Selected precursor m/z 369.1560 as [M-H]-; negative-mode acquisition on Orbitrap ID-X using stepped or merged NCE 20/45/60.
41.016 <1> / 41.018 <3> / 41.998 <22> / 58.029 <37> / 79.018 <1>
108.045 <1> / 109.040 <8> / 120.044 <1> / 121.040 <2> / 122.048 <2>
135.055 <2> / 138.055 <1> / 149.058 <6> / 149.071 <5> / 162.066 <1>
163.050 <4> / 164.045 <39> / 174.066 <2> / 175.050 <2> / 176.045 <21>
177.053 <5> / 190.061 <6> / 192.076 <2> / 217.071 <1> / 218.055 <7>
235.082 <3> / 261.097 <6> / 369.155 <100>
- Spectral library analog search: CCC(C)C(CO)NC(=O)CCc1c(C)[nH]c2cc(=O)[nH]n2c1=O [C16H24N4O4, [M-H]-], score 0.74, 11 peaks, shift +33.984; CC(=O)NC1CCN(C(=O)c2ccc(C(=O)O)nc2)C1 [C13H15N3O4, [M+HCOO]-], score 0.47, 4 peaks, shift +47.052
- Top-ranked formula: C19H22N4O4
- MS2 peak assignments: 218.055 C10H8N3O3-, 176.045 C8H6N3O2-, 164.045 C7H6N3O2-, 58.029 C2H4NO-, 41.998 CNO-
- Which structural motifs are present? amide, alcohol, benzene ring, pyrazole, pyrimidine
- Connectivity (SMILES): Cc1[nH]c2cc(=O)[nH]n2c(=O)c1CCC(=O)NC(CO)Cc1ccccc1
- Name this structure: N-(1-benzyl-2-hydroxy-ethyl)-3-(5-methyl-2,7-dioxo-1,4-dihydropyrazolo[1,5-a]pyrimidin-6-yl)propanamide
